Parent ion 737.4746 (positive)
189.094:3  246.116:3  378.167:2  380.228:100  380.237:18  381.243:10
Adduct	[2M+Na]+
Neutral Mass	357.2416
Formula	C21H31N3O2
Instrument	Bruker timsTOF Pro 2
Collision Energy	60 eV
Ccs	268.6
